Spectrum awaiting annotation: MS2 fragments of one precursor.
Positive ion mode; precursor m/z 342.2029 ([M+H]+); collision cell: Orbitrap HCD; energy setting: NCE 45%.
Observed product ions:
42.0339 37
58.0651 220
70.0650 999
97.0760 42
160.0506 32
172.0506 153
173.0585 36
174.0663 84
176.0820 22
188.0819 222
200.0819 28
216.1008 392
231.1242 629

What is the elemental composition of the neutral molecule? C17H23N7O. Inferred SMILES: CC(C)c1n[nH]c(CN2CCN(c3cccc4[nH]c(=O)[nH]c34)CC2)n1.
